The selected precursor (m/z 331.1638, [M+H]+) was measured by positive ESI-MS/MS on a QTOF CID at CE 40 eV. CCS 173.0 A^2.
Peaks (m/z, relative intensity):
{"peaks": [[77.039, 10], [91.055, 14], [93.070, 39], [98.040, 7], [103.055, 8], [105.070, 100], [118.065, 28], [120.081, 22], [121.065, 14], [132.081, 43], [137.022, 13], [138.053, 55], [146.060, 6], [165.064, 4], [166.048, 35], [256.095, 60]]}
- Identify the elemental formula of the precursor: C16H22F3N2O2+
- Major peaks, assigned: 256.095 C13H13F3NO+, 166.048 C6H7F3NO+, 138.053 C5H7F3N+, 121.065 C8H9O+, 118.065 C8H8N+, 105.070 C8H9+, 93.070 C7H9+, 91.055 C7H7+
- Name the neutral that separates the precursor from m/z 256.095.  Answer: C3H9NO
- Peaks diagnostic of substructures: 91.055 = benzyl/tropylium; 77.039 = phenyl
- Formula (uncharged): C16H21F3N2O2
- Structure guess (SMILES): CCOCc1ccccc1CNC(=O)C1CNCC1C(F)(F)F
- What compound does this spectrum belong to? (3S,4S)-N-{[2-(ethoxymethyl)phenyl]methyl}-4-(trifluoromethyl)pyrrolidine-3-carboxamide
